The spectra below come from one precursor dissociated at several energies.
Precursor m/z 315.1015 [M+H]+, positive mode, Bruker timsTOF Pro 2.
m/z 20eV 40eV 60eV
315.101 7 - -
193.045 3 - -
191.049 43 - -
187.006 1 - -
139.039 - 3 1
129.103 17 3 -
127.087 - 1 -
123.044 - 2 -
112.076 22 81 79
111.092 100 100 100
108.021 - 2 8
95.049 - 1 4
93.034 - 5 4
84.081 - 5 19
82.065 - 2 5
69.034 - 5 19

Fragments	191.049 C6H11N2O3S+, 129.103 C6H13N2O+, 112.076 C6H10NO+, 111.092 C6H11N2+, 84.081 C5H10N+, 69.034 C4H5O+
Formula	C13H18N2O5S
Smiles	COc1cccc(O)c1S(=O)(=O)NCCN1CCCC1=O
